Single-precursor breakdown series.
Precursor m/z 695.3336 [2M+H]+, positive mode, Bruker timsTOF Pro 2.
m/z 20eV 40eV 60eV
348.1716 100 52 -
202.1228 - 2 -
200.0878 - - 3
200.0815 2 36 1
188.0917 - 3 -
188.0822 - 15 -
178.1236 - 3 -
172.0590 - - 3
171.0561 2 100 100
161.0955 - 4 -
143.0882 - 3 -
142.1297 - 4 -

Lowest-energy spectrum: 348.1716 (C21H22N3O2+) on top. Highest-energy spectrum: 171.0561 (C10H7N2O+) on top.
- Key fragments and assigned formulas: 348.1716 C21H22N3O2+, 200.0815 C11H10N3O+, 188.0822 C10H10N3O+, 171.0561 C10H7N2O+
- What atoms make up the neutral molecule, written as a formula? C21H21N3O2
- Write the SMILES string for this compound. O=C(NCC1CCOC1c1ccccc1)c1c[nH]nc1-c1ccccc1
